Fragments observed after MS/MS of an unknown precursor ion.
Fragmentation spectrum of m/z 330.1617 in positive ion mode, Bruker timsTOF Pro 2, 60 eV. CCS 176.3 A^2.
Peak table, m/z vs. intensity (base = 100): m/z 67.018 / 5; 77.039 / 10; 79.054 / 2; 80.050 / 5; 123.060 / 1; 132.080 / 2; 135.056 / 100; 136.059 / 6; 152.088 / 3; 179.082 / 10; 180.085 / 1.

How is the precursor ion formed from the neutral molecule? [M+H]+
Molecular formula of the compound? C18H20FN3O2
Structure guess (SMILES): CC1Cc2c(C(=O)N3CCc4cccc(F)c4C3)n[nH]c2C(C)O1
